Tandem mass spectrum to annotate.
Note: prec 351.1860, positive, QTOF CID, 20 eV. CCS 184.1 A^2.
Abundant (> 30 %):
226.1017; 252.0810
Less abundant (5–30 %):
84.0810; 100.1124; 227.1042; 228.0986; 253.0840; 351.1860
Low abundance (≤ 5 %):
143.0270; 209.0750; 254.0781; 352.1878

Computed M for [M+H]+: 351.1860 - 1.0073 = 350.1787
42 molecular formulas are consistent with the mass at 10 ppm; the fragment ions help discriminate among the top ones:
C15H20F2N8 +2.4 ppm, 91%
C17H26N4O2S +3.1 ppm, 94%
C14H24F2N4O4 +6.2 ppm, 94%
Coverage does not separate C17H26N4O2S from C14H24F2N4O4; the formula is C17H26N4O2S (+3.1 ppm, RDBE 7).
What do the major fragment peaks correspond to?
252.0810 C11H14N3O2S+, loss of C6H13N
226.1017 C10H16N3OS+, loss of C7H11NO
209.0750 C10H13N2OS+, loss of C7H14N2O
100.1124 C6H14N+, loss of C11H13N3O2S
84.0810 C5H10N+, loss of C12H17N3O2S; tetrahydropyridinium (piperidine type)
Annotated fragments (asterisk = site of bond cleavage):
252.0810 *C(=O)NC1CCN(C(=O)c2csc(C)n2)CC1
226.1017 *NC1CCN(C(=O)c2csc(C)n2)CC1
209.0750 *C1CCN(C(=O)c2csc(C)n2)CC1
100.1124 *NC1CCCCC1
The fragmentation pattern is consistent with Cc1nc(C(=O)N2CCC(NC(=O)NC3CCCCC3)CC2)cs1, formula C17H26N4O2S.
Isomeric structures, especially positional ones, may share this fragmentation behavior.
